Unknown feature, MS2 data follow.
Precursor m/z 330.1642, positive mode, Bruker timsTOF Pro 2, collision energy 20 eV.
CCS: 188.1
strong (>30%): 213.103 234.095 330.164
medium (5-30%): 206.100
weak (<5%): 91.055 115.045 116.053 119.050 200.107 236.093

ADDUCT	[M+H]+
NEUTRAL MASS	329.1562
PRECURSOR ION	C18H24N3OS+
FRAGMENTS	236.093 C15H12N2O+; 234.095 C13H16NOS+; 213.103 C13H13N2O+; 206.100 C12H16NS+; 91.055 C7H7+
DIAGNOSTIC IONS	91.055 = benzyl/tropylium
FORMULA	C18H23N3OS
RDBE	9
GROUPS	amide, thioether, benzene ring, pyrazole
SMILES	Cc1cc(C)n(Cc2ccc(C(=O)N3CCCSCC3)cc2)n1
